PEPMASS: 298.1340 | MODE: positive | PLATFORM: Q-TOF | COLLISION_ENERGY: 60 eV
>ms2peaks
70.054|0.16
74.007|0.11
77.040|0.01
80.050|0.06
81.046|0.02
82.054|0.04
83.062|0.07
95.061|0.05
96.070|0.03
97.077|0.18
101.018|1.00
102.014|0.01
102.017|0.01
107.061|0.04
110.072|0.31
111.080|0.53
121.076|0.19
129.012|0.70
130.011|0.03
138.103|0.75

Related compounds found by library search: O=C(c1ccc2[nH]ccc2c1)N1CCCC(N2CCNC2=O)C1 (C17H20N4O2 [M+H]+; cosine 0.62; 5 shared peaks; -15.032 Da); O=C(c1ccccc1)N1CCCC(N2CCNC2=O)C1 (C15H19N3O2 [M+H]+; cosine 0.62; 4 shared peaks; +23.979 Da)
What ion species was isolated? [M+H]+
Possible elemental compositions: C12H19N5O2S (+2.6 ppm), C19H20ClN (-5.7 ppm), C13H20N3O3P (+8.4 ppm); 26 CHNOPSFCl formulas within 10 ppm
Give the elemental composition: C12H19N5O2S
Parent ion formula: C12H20N5O2S+
Formula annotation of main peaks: 138.103 C7H12N3+, 129.012 C4H5N2OS+, 121.076 C7H9N2+, 110.072 C5H8N3+, 101.018 C3H5N2S+, 97.077 C5H9N2+, 83.062 C4H7N2+, 80.050 C5H6N+
What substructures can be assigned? sulfonamide, imidazole, pyrazole
Annotation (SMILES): Cc1nn(C(C)C)c(C)c1NS(=O)(=O)c1cn(C)cn1
What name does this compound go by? N-[3,5-dimethyl-1-(propan-2-yl)-1H-pyrazol-4-yl]-1-methyl-1H-imidazole-4-sulfonamide
